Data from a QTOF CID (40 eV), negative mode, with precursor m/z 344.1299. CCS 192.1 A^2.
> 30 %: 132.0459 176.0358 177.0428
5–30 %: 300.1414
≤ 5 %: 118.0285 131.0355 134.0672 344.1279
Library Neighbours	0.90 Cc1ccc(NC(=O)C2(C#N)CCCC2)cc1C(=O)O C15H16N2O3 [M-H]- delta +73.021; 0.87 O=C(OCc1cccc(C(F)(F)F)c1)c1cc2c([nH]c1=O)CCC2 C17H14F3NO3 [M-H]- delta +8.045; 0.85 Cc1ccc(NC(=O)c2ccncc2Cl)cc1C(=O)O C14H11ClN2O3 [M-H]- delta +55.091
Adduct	[M-H]-
Formula	C22H19NO3
Fragments	300.1414 C21H18NO-; 177.0428 C9H7NO3-; 176.0358 C9H6NO3-; 132.0459 C8H6NO-
Groups	ester; benzene ring; pyridine
Smiles	O=C(OCc1ccc(-c2ccccc2)cc1)c1cc2c([nH]c1=O)CCC2
